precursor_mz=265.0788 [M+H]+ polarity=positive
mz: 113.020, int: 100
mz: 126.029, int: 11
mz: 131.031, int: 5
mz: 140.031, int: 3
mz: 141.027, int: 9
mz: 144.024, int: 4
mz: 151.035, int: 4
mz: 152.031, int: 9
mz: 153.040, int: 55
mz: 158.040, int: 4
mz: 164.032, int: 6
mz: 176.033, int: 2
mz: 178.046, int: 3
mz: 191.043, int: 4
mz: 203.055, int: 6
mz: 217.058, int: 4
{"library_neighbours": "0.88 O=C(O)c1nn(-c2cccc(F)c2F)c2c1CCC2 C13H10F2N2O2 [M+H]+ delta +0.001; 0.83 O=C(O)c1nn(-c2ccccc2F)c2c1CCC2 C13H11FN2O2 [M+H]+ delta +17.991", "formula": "C13H10F2N2O2", "fragments": "203.055 C12H7F2N+; 191.043 C10H5F2N2+; 113.020 C6H3F2+", "smiles": "OC(=O)c1nn(-c2cc(F)cc(F)c2)c2c1CCC2", "instrument": "Bruker timsTOF Pro 2", "collision_energy": "60 eV", "ccs": "156.7"}
